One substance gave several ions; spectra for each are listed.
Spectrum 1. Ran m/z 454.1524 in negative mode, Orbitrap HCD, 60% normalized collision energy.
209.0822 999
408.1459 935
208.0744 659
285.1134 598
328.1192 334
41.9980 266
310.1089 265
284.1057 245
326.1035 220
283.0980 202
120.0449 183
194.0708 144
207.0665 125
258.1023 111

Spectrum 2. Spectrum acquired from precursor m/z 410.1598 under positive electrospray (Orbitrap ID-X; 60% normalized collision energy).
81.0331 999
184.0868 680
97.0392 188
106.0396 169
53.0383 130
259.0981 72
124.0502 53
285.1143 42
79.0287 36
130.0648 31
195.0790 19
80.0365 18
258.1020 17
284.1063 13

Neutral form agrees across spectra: 409.1542 from 454.1524 as [M+HCOO]-; 409.1525 from 410.1598 as [M+H]+.
Formula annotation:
C24H19N5O2
Main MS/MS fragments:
from the [M+H]+ precursor, 81.0331 C5H5O+, 53.0383 C4H5+
SMILES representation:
O=C(NCc1ccco1)c1cccc(Nc2c(-c3ccccc3)nc3cnccn23)c1
Which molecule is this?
N-[(FURAN-2-YL)METHYL]-3-({2-PHENYLIMIDAZO[1,2-A]PYRAZIN-3-YL}AMINO)BENZAMIDE
